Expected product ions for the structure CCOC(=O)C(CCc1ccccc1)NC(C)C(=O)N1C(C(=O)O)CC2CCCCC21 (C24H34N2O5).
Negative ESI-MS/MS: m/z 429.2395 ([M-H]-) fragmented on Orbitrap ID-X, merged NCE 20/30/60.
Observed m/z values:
intense [>30%] | 168.1028 [C9H14NO2-]	429.2372 [C24H33N2O5-]
moderate [5-30%] | 180.1391 [C11H18NO-]
faint [<5%] | 55.0184 [C3H3O-]	91.0550 [C7H7-]	95.0372 [C5H5NO-]	186.0923 [C12H12NO-]	224.1286 [C12H18NO3-]	237.1234 [C12H17N2O3-]	355.2002 [C21H27N2O3-]
